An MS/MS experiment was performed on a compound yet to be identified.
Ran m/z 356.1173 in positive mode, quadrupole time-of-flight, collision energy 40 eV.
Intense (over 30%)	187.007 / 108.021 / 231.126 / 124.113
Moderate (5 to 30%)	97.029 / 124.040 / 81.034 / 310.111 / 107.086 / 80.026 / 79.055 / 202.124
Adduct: [M+H]+
Formula: C16H21NO6S
Smiles: CS(=O)(=O)Cc1ccc(C(=O)N2C(C(=O)O)CC3CCCCC32)o1
